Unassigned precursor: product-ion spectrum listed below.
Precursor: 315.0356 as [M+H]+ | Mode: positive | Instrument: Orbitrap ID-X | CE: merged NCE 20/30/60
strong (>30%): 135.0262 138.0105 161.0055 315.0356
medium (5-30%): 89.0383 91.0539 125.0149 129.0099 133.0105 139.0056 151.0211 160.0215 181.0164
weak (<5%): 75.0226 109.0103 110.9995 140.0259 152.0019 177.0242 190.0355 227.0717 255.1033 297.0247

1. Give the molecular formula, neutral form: C16H11ClN2OS
2. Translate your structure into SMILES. O=C(NN=Cc1cccc(Cl)c1)c1csc2ccccc12
